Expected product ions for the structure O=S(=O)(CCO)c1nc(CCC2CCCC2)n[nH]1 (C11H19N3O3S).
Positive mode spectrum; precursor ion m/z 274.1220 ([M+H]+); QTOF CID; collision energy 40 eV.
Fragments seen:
major (>30%): 79.0549 / 81.0706 / 166.1344
moderate (5-30%): 77.0393 / 110.0718 / 124.0874 / 130.0074 / 256.1123
Collision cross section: 168.5
